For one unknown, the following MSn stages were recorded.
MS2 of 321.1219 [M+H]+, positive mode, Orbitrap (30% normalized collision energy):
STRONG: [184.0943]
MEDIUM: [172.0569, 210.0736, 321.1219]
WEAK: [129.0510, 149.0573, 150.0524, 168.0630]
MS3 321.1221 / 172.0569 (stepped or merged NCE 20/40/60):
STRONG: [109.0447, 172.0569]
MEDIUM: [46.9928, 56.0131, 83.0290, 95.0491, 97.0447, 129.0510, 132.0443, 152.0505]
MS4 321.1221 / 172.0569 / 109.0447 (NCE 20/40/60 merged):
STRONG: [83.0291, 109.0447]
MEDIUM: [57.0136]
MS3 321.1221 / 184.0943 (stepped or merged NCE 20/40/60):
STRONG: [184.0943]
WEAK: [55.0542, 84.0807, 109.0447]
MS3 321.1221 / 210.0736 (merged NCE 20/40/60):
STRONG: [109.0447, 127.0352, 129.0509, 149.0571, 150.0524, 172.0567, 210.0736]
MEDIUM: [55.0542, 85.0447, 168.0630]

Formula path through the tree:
C14H17F4N2O2+, minus C6H9F2NO gives C8H8F2NO+
C14H17F4N2O2+, minus C7H4FNO gives C7H13F3NO+
C14H17F4N2O2+, minus C6H6FN gives C8H11F3NO2+
What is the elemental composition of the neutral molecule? C14H16F4N2O2. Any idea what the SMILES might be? O=C(Nc1cccc(F)c1)N1CCC(C(O)C(F)(F)F)CC1.
